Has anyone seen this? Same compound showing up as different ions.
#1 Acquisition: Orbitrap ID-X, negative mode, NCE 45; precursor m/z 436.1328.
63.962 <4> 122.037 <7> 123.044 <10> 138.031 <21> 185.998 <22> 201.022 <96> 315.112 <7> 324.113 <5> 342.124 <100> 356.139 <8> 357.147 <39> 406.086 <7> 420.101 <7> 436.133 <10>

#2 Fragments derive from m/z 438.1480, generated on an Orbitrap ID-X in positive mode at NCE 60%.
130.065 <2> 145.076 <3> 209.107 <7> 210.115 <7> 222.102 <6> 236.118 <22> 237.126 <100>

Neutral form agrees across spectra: 437.1401 from 436.1328 as [M-H]-, 437.1407 from 438.1480 as [M+H]+.
Formula	C23H23N3O4S
Fragments	from the [M-H]- precursor, 420.101 C22H18N3O4S-, 406.086 C21H16N3O4S-, 201.022 C8H9O4S-, 123.044 C7H7O2-, 63.962 O2S-
Smiles	COc1ccc(S(=O)(=O)Nc2cc(-c3cn4ccc(C)cc4n3)ccc2C)cc1OC
Name	3,4-DIMETHOXY-N-(2-METHYL-5-{7-METHYLIMIDAZO[1,2-A]PYRIDIN-2-YL}PHENYL)BENZENE-1-SULFONAMIDE
